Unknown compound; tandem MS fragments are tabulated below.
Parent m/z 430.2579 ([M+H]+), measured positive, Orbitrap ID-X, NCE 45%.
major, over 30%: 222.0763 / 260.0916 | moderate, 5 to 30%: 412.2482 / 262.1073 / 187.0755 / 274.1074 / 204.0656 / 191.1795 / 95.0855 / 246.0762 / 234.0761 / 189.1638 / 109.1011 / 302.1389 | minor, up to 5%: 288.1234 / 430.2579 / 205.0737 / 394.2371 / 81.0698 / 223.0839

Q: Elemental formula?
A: C25H35NO5
Q: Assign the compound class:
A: Organoheterocyclic compounds > Isoindoles and derivatives > Isoindolines
Q: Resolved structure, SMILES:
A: C1(O)CCC2(C)C(CCC(C)C23Cc2c(O)cc4c(c2O3)CN(CCO)C4=O)C1(C)C
Q: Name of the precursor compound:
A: Stachybotramide
Q: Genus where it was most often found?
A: Stachybotrys
